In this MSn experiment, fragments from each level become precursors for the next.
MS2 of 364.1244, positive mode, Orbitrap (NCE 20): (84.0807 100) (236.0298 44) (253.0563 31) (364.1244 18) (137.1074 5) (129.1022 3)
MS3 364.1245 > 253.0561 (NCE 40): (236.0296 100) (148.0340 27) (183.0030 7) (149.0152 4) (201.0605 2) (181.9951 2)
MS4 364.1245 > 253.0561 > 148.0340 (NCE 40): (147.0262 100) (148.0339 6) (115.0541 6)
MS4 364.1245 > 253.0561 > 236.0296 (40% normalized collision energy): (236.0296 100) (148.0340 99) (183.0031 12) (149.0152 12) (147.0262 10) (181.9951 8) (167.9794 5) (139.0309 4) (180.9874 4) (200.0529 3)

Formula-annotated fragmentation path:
C18H23ClN3OS+ -(C6H9NO)-> C12H14ClN2S+ -(H3N)-> C12H11ClNS+
Q: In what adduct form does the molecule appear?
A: [M+H]+
Q: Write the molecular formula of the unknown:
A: C18H22ClN3OS
Q: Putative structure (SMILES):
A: Cc1sc(C(C)NC(=O)C2CCCCN2)nc1-c1ccc(Cl)cc1
